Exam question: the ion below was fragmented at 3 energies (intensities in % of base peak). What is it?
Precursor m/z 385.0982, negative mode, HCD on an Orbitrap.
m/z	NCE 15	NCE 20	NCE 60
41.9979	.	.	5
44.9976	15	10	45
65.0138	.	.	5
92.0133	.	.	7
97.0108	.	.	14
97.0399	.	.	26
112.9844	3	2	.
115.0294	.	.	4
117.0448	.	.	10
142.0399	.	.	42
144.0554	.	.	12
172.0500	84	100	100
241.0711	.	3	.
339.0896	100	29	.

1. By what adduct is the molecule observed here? [M+HCOO]-
2. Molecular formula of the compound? C17H16N4O2S
3. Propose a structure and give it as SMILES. Cc1csc(C(=O)NCCn2ccn3nc(-c4ccco4)cc23)c1
